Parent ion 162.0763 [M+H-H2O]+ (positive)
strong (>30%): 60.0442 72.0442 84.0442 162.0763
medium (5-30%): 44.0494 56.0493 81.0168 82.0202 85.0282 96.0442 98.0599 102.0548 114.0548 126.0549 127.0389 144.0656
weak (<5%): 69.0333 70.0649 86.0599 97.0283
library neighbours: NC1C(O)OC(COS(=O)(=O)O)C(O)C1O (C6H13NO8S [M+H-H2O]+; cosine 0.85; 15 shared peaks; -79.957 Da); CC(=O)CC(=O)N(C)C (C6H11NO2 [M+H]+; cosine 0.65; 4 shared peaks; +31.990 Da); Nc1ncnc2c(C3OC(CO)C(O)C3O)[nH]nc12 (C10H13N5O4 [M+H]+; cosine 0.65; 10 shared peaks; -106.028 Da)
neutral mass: 179.0794
candidate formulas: C6H13NO5 (+1.2 ppm), C7H17NS2 (-3.6 ppm)
formula: C6H13NO5
fragments: 144.0656 C6H10NO3+, 126.0549 C6H8NO2+, 98.0599 C5H8NO+, 85.0282 C4H5O2+, 84.0442 C4H6NO+, 72.0442 C3H6NO+, 60.0442 C2H6NO+, 44.0494 C2H6N+
class: Carbohydrates and carbohydrate conjugates
name: 2-Amino-2-Deoxy-D-Glucopyranose
smiles: NC1C(O)OC(CO)C(O)C1O
reported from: Escherichia coli
instrument: Orbitrap ID-X
collision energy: 15% (normalized)
